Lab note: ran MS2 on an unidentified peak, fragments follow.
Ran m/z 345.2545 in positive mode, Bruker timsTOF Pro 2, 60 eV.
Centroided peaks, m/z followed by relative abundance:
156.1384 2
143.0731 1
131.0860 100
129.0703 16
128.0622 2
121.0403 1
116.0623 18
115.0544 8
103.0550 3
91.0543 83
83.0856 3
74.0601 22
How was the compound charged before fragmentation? [M+H]+. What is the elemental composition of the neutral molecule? C21H32N2O2. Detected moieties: amide, alcohol, tertiary amine, benzene ring. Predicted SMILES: CC1CCC(N(CCO)CC(=O)N(C)C2CCCc3ccccc32)C1.
